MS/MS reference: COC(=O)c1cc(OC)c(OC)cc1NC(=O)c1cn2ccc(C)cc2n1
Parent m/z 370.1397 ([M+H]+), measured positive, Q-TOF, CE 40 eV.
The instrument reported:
104.050 Th / 2,
131.061 Th / 12,
159.056 Th / 100,
206.045 Th / 4,
266.093 Th / 3,
267.100 Th / 13,
278.092 Th / 3,
293.081 Th / 4,
294.088 Th / 17,
295.094 Th / 10,
322.083 Th / 22,
338.114 Th / 34
Ion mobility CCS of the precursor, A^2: 193.2
